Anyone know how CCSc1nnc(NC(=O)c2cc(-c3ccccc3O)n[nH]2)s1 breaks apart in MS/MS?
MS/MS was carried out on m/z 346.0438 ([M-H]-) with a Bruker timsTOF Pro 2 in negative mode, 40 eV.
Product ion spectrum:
major, >30%: m/z 159.056; 227.057
moderate, 5-30%: m/z 118.030; 157.030; 184.052
minor, <5%: m/z 129.035; 130.962; 185.036
CCS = 181.3
